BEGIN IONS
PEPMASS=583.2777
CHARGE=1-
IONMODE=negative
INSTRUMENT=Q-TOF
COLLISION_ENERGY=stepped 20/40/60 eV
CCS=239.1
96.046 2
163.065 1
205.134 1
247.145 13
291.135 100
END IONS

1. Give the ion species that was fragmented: [2M-H]-
2. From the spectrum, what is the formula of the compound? C15H20N2O4
3. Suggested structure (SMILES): Cc1noc(C)c1C(=O)N1CCC(C(=O)O)C2CCCC21
